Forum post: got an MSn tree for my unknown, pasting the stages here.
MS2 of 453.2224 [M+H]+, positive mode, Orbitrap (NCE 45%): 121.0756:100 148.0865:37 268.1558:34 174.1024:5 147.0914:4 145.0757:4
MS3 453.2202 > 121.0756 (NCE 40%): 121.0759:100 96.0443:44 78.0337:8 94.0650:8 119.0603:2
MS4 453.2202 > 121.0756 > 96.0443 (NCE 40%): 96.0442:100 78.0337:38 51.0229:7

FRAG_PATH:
C24H27F2N6O+ -(C17H18F2N4O)-> C7H9N2+
Provide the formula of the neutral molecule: C24H26F2N6O. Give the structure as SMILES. CC(NC(=O)CCc1ccc(F)c(F)c1)c1cncc(N2CCN(c3ccccn3)CC2)n1.
